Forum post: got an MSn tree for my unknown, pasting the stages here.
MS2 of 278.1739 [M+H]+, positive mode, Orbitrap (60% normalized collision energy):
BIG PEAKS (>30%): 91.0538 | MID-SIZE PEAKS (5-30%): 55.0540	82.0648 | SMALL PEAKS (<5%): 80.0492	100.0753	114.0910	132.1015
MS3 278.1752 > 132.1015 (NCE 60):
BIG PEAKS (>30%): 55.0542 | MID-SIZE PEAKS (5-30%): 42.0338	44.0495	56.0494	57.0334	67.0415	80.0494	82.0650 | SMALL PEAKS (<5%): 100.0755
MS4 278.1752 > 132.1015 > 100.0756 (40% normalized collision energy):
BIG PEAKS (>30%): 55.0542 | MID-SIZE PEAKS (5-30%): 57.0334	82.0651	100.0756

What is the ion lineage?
C16H24NO3+ -(C10H10O)-> C6H14NO2+ -(CH4O)-> C5H10NO+
What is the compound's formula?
C16H23NO3
Write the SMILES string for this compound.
CCC(C(=O)N1CC(OC)CC1CO)c1ccccc1
